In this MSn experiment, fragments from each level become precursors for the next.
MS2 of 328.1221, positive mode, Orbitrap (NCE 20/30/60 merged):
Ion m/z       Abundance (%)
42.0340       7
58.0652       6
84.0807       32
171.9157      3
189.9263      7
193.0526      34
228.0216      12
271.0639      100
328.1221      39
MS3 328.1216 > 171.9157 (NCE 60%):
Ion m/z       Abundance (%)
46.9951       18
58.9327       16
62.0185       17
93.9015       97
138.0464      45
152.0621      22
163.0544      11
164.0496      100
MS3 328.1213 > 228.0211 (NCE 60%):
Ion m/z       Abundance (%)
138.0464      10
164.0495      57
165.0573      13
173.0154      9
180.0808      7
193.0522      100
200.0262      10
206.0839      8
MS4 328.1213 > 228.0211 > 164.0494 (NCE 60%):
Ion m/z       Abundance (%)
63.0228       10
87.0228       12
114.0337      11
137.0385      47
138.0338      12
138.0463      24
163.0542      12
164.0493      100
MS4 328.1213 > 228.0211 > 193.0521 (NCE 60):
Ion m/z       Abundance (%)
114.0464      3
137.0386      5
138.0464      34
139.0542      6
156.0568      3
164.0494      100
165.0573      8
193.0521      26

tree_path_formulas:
C18H19ClN3O+ -(C5H12N2)-> C13H7ClNO+ -(CHClO)-> C12H6N+
C18H19ClN3O+ -(C5H12N2)-> C13H7ClNO+ -(Cl)-> C13H7NO+
{"adduct": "[M+H]+", "formula": "C18H18ClN3O", "smiles": "CN1CCN(C2=Nc3ccccc3Oc3ccc(Cl)cc32)CC1", "name": "loxapine"}
